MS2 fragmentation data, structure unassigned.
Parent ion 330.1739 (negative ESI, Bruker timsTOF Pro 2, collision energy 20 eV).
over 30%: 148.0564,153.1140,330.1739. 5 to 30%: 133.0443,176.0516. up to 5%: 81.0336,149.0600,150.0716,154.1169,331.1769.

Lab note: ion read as [M-H]-, so M = 330.1739 + 1.0073 = 331.1812 Da.
Against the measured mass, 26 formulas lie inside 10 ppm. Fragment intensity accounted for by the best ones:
C17H22FN5O +1.0 ppm, 98%
C14H23F2N5O2 -2.4 ppm, 90%
C15H27FN3O2P -4.0 ppm, 90%
C12H25N7O2S +6.4 ppm, 97%
C14H26FN5OS -9.2 ppm, 90%
Formula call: C17H22FN5O | +1.0 ppm | RDBE 9
Sub-formulas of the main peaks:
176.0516 C10H7FNO-, loss of C7H14N4
153.1140 C7H13N4-, loss of C10H8FNO
148.0564 C9H7FN-, loss of C8H14N4O
133.0443 C9H6F-, loss of C8H15N5O
Here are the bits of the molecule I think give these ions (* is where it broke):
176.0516 *C(=O)NC1CCc2cc(F)ccc21
153.1140 *Nc1cnn(CCN(C)C)c1
148.0564 *NC1CCc2cc(F)ccc21
133.0443 *C1CCc2cc(F)ccc21
This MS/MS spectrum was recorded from c1(NC(=O)NC2CCc3cc(F)ccc32)cnn(CCN(C)C)c1, which has the formula C17H22FN5O.
